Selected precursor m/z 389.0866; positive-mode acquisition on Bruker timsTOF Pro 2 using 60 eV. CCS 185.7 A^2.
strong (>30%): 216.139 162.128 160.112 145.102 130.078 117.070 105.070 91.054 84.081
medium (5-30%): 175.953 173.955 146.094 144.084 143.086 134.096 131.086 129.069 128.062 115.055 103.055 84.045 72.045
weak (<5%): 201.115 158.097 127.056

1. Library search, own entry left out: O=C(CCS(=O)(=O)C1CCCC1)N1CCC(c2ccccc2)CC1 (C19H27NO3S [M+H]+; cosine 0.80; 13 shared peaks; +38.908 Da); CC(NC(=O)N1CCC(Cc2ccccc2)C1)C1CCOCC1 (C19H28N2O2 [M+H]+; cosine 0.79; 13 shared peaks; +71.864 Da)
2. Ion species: [M+H]+
3. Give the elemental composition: C19H21BrN2O2
4. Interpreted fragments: 216.139 C14H18NO+; 162.128 C11H16N+; 160.112 C11H14N+; 145.102 C11H13+; 130.078 C10H10+; 117.070 C9H9+; 105.070 C8H9+; 91.054 C7H7+
5. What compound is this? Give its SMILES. CC1(c2ccccc2)CCN(C(=O)CCn2cc(Br)ccc2=O)C1
